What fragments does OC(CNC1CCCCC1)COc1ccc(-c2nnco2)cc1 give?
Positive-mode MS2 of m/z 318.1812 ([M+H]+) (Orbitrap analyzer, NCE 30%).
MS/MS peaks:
> 30 %: 236.1032 [C11H14N3O3+], 163.0500 [C8H7N2O2+], 318.1813 [C17H24N3O3+]
5–30 %: 74.0597 [C3H8NO+], 201.0658 [C11H9N2O2+], 112.1118 [C7H14N+], 189.0659 [C10H9N2O2+], 83.0852 [C6H11+]
